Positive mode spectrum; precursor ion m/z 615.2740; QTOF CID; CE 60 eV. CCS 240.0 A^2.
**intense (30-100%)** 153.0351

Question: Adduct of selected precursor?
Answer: [2M+H]+
Question: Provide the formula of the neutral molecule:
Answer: C15H18FN3O3
Question: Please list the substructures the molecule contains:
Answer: amide; methoxy; urea; benzene ring; piperidine; aryl fluoride
Question: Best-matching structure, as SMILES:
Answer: COc1ccc(C(=O)N2CCC3C(C2)NC(=O)N3C)c(F)c1
